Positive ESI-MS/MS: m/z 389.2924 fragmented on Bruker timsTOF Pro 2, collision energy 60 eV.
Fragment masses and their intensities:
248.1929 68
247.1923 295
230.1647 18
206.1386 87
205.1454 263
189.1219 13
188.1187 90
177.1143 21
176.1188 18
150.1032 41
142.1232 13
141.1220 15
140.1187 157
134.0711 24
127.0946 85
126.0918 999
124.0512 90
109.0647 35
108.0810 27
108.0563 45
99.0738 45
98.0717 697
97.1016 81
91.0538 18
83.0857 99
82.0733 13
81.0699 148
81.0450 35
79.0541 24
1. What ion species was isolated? [M+H]+
2. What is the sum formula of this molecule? C22H36N4O2
3. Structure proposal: Cc1cc(NC(=O)C2CCC(NC(=O)CC3CCCCC3)CC2)nn1C(C)C
